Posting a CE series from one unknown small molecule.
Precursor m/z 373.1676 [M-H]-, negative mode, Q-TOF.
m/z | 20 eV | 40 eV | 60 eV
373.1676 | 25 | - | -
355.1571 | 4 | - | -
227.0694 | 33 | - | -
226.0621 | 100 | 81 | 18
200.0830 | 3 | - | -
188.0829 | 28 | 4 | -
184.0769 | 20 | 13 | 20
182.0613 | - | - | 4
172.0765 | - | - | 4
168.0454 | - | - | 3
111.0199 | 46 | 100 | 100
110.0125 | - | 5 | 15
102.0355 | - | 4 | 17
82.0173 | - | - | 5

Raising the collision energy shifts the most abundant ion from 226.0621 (C12H8N3O2-) to 111.0199 (C4H3N2O2-).
1. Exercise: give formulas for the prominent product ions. 227.0694 C12H9N3O2-, 226.0621 C12H8N3O2-, 188.0829 C10H10N3O-, 184.0769 C12H10NO-, 111.0199 C4H3N2O2-, 110.0125 C4H2N2O2-, 102.0355 C7H4N-
2. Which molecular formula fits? C22H22N4O2
3. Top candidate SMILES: N#Cc1cccc(CNC(=O)CN2CC(=O)Nc3cccc4c3C2CCC4)c1
